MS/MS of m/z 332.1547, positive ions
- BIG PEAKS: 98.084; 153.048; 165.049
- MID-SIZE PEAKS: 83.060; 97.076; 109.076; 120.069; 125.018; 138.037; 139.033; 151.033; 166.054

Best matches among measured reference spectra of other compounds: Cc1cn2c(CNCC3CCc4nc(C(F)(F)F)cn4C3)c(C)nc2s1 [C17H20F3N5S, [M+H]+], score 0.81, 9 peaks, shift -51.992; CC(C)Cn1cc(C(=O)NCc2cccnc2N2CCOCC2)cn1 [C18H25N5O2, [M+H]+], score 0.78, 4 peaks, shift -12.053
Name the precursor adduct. [M+H]+
Determine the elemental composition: C16H21N5OS
For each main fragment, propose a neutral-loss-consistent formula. 165.049 C8H9N2S+; 153.048 C7H9N2S+; 151.033 C7H7N2S+; 139.033 C6H7N2S+; 109.076 C6H9N2+; 98.084 C5H10N2+; 97.076 C5H9N2+; 83.060 C4H7N2+
Candidate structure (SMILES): Cc1cn2c(CN3CCN(Cc4ccon4)CC3)c(C)nc2s1
Any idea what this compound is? 1-({2,6-dimethylimidazo[2,1-b][1,3]thiazol-5-yl}methyl)-4-[(1,2-oxazol-3-yl)methyl]piperazine
Which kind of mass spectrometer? Bruker timsTOF Pro 2
Which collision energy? 60 eV
CCS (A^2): 180.2
